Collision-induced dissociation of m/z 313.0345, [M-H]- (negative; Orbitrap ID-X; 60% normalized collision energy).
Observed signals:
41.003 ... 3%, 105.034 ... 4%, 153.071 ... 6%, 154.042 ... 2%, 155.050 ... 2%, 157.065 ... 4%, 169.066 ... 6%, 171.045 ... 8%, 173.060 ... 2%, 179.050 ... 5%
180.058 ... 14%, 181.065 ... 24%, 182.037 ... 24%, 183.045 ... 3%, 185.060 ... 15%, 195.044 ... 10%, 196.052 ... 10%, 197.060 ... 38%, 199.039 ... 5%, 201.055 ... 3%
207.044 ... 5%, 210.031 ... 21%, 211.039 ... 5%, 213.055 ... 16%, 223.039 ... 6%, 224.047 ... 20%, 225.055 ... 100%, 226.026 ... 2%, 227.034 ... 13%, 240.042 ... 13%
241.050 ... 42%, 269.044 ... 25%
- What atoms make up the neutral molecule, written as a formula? C16H10O7
- Detected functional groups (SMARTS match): carboxylic acid, ketone, phenol, benzene ring
- Molecule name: Endocrocin
- Tentative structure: Cc1cc2c(c(O)c1C(=O)O)C(=O)c1c(O)cc(O)cc1C2=O
